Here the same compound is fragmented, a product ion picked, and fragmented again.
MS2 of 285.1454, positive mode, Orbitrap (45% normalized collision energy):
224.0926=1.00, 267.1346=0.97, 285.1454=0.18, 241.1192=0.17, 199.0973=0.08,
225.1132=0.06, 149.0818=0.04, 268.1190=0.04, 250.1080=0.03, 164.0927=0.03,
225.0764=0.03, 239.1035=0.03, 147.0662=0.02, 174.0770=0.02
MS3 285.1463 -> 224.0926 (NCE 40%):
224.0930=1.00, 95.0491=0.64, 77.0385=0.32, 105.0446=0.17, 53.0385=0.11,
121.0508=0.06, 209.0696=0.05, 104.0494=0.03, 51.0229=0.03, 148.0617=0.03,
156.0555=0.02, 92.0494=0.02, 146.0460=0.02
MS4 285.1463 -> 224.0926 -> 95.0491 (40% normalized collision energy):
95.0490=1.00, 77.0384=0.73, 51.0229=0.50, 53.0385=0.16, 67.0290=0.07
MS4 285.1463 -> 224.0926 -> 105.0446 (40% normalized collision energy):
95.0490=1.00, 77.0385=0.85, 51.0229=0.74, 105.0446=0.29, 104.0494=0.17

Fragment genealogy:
C14H17N6O+ -(C2H7NO)-> C12H10N5+
Q: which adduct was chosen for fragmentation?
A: [M+H]+
Q: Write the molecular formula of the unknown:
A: C14H16N6O
Q: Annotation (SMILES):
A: Cn1ncc2c(Nc3ccccc3)nc(NCCO)nc21
